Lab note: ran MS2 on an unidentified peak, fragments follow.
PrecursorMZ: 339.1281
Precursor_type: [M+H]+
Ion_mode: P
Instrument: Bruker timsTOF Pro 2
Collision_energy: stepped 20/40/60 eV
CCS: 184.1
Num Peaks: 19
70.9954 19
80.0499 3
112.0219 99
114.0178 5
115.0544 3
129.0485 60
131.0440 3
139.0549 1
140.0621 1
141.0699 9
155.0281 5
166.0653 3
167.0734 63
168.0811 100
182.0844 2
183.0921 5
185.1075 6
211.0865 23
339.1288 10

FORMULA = C18H18N4OS
SMILES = Cc1nc(CNC(=O)NC(c2ccccc2)c2ccncc2)cs1
